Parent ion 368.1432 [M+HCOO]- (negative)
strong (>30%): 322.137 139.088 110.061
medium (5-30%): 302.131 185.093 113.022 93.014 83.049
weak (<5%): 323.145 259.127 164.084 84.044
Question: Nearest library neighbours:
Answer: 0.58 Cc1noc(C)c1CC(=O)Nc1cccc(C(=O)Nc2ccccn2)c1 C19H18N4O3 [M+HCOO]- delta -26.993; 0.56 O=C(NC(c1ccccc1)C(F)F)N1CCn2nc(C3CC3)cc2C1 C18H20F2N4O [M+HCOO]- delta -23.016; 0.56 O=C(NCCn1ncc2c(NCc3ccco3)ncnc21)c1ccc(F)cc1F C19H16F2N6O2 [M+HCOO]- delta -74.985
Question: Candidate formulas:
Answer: C16H19F2N3O2 (+1.4 ppm), C13H23ClF5N (+3.3 ppm), C13H26ClN3O2S (+4.9 ppm), C10H21F4N3O4 (-5.6 ppm); 35 CHNOPSFCl formulas within 10 ppm
Question: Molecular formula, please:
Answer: C16H19F2N3O2
Question: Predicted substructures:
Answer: amide; urea; benzene ring; aryl fluoride
Question: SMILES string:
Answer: CC(NC(=O)N1CC(NC(=O)C2CC2)C1)c1cccc(F)c1F
Question: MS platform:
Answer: Bruker timsTOF Pro 2
Question: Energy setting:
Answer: 20/40/60 eV combined
Question: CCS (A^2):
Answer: 185.4
